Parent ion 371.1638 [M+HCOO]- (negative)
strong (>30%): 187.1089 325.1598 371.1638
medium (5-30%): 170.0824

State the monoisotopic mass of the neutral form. 326.1664. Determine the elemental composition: C16H26N2O3S. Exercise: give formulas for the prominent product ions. 325.1598 C16H25N2O3S-; 187.1089 C8H15N2O3-; 170.0824 C8H12NO3-. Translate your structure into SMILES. Cc1ccc(CC(C)NC(=O)NCC2(CO)CCOCC2)s1. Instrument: Bruker timsTOF Pro 2. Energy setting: 20 eV. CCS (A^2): 190.2.
